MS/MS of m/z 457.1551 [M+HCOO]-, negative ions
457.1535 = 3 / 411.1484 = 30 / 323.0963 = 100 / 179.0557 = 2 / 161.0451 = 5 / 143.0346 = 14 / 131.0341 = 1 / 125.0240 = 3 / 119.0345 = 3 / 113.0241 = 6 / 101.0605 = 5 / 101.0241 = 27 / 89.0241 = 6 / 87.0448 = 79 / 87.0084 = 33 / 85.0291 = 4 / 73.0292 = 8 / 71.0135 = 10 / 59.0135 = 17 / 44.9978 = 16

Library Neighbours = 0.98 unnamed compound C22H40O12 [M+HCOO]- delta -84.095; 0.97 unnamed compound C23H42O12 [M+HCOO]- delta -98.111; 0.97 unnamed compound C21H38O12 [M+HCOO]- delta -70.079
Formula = C16H28O12
Fragments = 411.1484 C16H27O12-, 323.0963 C12H19O10-, 101.0241 C4H5O3-, 87.0448 C4H7O2-, 87.0084 C3H3O3-
Diagnostic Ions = 113.0241 = hexuronic-acid or hexose ring fragment; 59.0135 = acetate or sugar cross-ring ion
Class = Carbohydrates and carbohydrate conjugates
Smiles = CC(C)C(=O)OCC1OC(OC2OC(CO)C(O)C(O)C2O)C(O)C(O)C1O
Instrument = Orbitrap ID-X
Collision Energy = merged NCE 20/30/60
